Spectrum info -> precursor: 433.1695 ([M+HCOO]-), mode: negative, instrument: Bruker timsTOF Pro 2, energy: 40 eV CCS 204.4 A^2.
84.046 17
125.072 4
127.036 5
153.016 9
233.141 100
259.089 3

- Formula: C20H22F2N4O2
- Label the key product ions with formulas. 233.141 C12H17N4O-, 153.016 C8H3F2O-, 127.036 C7H5F2-, 125.072 C6H9N2O-, 84.046 C4H6NO-
- Connectivity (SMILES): c1(F)ccc(F)cc1CC(=O)N1CC(NC(=O)C2CC2)C(c2nccn2C)C1
